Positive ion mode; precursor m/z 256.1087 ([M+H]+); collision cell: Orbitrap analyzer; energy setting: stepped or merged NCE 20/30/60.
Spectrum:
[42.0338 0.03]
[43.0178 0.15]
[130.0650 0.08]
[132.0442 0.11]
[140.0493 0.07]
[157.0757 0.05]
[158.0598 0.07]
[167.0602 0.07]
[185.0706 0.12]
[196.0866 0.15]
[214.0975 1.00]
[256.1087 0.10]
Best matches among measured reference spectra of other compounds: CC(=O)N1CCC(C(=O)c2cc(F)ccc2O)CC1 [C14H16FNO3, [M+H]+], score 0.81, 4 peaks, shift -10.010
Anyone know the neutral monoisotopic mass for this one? 255.1008
Possible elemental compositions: C7H13N9S (-0.2 ppm), C14H13N3O2 (+2.5 ppm), C12H18NO3P (-3.9 ppm), C13H18ClNO2 (-4.6 ppm), C11H17ClF3N (+4.9 ppm); 9 CHNOPSFCl formulas within 5 ppm
Which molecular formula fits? C14H13N3O2
Fragment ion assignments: 214.0975 C12H12N3O+; 196.0866 C12H10N3+; 185.0706 C11H9N2O+; 158.0598 C10H8NO+; 140.0493 C10H6N+; 132.0442 C8H6NO+; 130.0650 C9H8N+; 43.0178 C2H3O+
Which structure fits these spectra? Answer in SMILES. c1ccc2c(c1)C1(CN(C(C)=O)CC1C#N)C(=O)N2
